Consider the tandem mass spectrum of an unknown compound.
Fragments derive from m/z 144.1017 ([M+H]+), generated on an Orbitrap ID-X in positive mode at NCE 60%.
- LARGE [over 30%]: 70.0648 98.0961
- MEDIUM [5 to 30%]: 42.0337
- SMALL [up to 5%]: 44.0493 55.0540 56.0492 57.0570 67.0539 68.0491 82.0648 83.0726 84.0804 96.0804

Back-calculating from [M+H]+, 144.1017 - 1.0073 yields a neutral mass of 143.0944 Da.
Restricting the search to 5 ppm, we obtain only C7H13NO2 (deviation -1.4 ppm, RDBE 2).
Interpreting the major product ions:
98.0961 C6H12N+, loss of formic acid (or H2O + CO) (CH2O2)
96.0804 C6H10N+, loss of CH4O2
70.0648 C4H8N+, loss of C3H6O2
68.0491 C4H6N+, loss of C3H8O2
55.0540 C4H7+, loss of C3H7NO2
42.0337 C2H4N+, loss of C5H10O2
Classification: Organic acids and derivatives > Carboxylic acids and derivatives
What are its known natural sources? Erythrochiton brasiliensis
The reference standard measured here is 1-Methylpiperidine-2-carboxylic acid, C7H13NO2, CN1CCCCC1C(=O)O.
